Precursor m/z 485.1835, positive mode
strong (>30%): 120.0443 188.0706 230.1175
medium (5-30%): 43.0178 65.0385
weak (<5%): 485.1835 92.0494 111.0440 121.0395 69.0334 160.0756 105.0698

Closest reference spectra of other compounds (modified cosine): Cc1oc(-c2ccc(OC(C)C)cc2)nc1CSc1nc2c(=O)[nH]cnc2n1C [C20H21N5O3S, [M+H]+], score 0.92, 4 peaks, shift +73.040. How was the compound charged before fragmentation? [M+H]+. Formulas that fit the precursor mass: C15H35F2N4O5PS2 (+1.6 ppm), C27H30ClFN2OS (+2.2 ppm), C27H24N4O5 (+3.2 ppm); 168 CHNOPSFCl formulas within 5 ppm. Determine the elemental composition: C27H24N4O5. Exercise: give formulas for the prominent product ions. 230.1175 C14H16NO2+, 188.0706 C11H10NO2+, 65.0385 C5H5+, 43.0178 C2H3O+. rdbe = 18. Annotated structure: Cc1oc(-c2ccc(OC(C)C)cc2)nc1Cn1ccn2nc(-c3ccc4c(c3)OCO4)cc2c1=O. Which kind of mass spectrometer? Orbitrap ID-X, MSn scans merged into one pseudo-MS2. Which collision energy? stepped or merged NCE 20/30/40/60.
